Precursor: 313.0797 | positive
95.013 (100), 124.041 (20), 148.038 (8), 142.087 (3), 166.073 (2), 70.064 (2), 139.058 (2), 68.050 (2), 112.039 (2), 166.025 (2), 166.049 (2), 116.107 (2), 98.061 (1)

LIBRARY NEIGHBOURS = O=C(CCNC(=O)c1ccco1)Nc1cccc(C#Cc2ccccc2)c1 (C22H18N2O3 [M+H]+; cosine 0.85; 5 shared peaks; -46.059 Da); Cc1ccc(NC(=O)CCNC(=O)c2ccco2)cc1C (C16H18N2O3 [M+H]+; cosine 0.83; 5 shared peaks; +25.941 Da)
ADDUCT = [M+H]+
NEUTRAL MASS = 312.0722
FORMULA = C14H11F3N2O3
SMILES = O=C(CCNC(=O)c1ccco1)Nc1ccc(F)c(F)c1F
INSTRUMENT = Bruker timsTOF Pro 2
COLLISION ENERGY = 40 eV
CCS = 166.8
